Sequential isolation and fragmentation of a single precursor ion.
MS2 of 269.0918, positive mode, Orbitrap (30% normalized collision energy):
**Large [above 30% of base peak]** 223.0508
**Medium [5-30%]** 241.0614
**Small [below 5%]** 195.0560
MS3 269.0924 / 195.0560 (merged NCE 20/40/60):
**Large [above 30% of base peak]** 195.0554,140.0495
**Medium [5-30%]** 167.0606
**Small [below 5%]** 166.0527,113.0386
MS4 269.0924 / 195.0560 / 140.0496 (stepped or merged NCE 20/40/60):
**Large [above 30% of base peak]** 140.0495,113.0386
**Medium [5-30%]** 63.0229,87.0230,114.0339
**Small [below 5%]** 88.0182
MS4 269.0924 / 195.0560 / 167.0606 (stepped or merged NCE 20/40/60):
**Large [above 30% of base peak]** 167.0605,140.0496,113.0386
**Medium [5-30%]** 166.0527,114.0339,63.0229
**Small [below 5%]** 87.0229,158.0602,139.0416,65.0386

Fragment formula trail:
C15H13N2O3+, minus C3H6O2 gives C12H7N2O+, minus C2HNO gives C10H6N+
C15H13N2O3+, minus C3H6O2 gives C12H7N2O+, minus CO gives C11H7N2+
Adduct: [M+H]+
Formula: C15H12N2O3
Smiles: CCOC(=O)c1c[nH]c2c(ccc3cccnc32)c1=O
